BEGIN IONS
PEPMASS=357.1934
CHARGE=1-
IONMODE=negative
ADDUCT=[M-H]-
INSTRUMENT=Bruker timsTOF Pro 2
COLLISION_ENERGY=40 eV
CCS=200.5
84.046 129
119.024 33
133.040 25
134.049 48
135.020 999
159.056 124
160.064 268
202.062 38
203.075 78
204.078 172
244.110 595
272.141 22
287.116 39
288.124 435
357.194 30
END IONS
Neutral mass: 358.2005. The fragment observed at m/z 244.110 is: C13H14N3O2-. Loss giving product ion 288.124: C5H9. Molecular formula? C19H26N4O3. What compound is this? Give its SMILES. c1cc(NC(=O)N2CCC(N3CCCC3=O)C2)cnc1OC1CCCC1.
